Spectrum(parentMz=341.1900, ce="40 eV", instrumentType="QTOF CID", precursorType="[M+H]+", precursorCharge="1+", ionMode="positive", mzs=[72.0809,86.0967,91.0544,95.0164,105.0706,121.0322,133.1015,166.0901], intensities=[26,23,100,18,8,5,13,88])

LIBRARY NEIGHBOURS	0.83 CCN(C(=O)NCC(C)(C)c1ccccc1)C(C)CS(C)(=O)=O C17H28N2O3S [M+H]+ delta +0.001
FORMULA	C17H28N2O3S
FRAGMENTS	166.0901 C6H16NO2S+; 95.0164 C2H7O2S+; 91.0544 C7H7+; 86.0967 C5H12N+; 72.0809 C4H10N+
SMILES	CCN(C(=O)NC(c1ccccc1)C(C)C)C(C)CS(C)(=O)=O
NAME	3-ethyl-3-(1-methanesulfonylpropan-2-yl)-1-(2-methyl-1-phenylpropyl)urea
